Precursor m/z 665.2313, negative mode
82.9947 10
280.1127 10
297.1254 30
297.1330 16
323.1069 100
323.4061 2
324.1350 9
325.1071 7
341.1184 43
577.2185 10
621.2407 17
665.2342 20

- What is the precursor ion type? [2M-H]-
- Top-ranked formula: C16H14F3N5
- Instrument: Bruker timsTOF Pro 2
- CE: 20 eV
- CCS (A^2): 260.1
